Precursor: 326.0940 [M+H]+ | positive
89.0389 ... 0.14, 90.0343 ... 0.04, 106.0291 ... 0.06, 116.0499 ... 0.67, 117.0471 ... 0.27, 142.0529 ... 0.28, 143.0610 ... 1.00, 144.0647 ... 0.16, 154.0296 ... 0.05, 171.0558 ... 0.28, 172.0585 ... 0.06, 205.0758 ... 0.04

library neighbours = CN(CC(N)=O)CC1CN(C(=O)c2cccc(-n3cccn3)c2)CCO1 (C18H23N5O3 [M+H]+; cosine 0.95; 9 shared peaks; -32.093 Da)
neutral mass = 325.0863
formula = C17H12FN3O3
precursor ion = C17H13FN3O3+
fragments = 171.0558 C10H7N2O+, 142.0529 C9H6N2+, 89.0389 C7H5+
groups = carboxylic acid; amide; benzene ring; pyrazole; aryl fluoride
name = 4-fluoro-3-[3-(1H-pyrazol-1-yl)benzamido]benzoic acid
smiles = O=C(O)c1ccc(F)c(NC(=O)c2cccc(-n3cccn3)c2)c1
instrument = Bruker timsTOF Pro 2
collision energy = 60 eV
ccs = 166.7
